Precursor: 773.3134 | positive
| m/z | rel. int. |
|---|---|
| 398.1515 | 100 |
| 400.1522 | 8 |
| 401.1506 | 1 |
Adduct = [2M+Na]+
Neutral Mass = 375.1617
Formula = C19H25N3O3S
Instrument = Bruker timsTOF Pro 2
Collision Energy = 40 eV
Ccs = 261.0
